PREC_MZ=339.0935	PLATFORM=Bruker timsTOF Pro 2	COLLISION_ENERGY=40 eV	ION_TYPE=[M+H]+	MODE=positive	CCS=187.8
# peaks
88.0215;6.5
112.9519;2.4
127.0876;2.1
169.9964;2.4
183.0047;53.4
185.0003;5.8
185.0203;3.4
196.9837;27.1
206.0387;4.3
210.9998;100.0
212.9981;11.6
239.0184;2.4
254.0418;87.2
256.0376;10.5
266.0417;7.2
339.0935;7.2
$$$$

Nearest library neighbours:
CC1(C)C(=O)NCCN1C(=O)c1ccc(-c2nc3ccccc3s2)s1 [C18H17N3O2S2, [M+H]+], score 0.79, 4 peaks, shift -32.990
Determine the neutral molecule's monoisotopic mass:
338.0871
Formula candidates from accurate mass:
C14H18N4O2S2 (-2.6 ppm), C22H14N2S (-4.6 ppm), C13H20ClF5S (-9.5 ppm), C21H19ClS (-10.0 ppm); 102 CHNOPSFCl formulas within 10 ppm
Formula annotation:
C14H18N4O2S2
Annotated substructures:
amide, lactam, thiophene, thiazole
SMILES:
CCN1CCC(NC(=O)c2cc3sc(N(C)C)nc3s2)C1=O
